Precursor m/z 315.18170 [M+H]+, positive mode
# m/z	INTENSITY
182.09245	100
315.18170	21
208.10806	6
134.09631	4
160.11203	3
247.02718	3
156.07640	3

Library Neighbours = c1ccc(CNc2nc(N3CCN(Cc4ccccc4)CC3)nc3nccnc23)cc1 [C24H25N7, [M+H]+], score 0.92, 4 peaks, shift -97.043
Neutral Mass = 314.1743
Formula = C17H22N4O2
Smiles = Cc1cccc(N2CCN(c3nc(OC)cc(OC)n3)CC2)c1
Instrument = Orbitrap ID-X
Collision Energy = NCE 30
